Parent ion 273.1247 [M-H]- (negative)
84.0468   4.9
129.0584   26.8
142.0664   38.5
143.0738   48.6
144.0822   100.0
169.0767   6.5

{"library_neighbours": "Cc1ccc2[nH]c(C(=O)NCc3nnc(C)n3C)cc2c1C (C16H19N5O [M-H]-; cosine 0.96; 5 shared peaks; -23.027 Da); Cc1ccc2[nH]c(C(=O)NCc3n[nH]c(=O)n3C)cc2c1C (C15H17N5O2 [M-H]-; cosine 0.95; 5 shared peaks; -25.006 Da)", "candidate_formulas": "C15H18N2O3 (+0.9 ppm), C13H20F2N2S (+1.6 ppm), C12H22ClF3O (+3.1 ppm), C10H18F4N2O2 (+5.6 ppm), C8H15FN8O2 (+6.5 ppm); 19 CHNOPSFCl formulas within 10 ppm", "formula": "C15H18N2O3", "smiles": "Cc1ccc2[nH]c(C(=O)NCCCC(=O)O)cc2c1C", "instrument": "Bruker timsTOF Pro 2", "collision_energy": "60 eV", "ccs": "169.5"}
